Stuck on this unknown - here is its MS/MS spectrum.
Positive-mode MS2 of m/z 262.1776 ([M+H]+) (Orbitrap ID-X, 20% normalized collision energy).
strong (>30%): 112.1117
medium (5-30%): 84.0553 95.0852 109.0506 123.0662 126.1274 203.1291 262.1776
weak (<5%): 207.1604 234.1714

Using [M+H]+, the arithmetic 262.1776 - 1.0073 gives 261.1703 Da for M.
Considering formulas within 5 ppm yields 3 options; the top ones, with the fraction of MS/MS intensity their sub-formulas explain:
C14H22F3N -0.4 ppm, 67%
C12H19N7 +0.5 ppm, 100%
C9H20FN7O -3.9 ppm, 87%
Fragment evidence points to C12H19N7; deviation +0.5 ppm, 7 rings plus double bonds.
With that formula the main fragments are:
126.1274 C8H16N+, loss of C4H4N6
112.1117 C7H14N+, loss of C5H6N6
95.0852 C7H11+, loss of C5H9N7
Pieces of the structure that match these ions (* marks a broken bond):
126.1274 *CC1(NC)CCCCC1
112.1117 *C1(NC)CCCCC1
95.0852 *CC1(*)CCCCC1
The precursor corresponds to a C12H19N7 species with structure CNC1(CNc2nccn3nnnc23)CCCCC1.
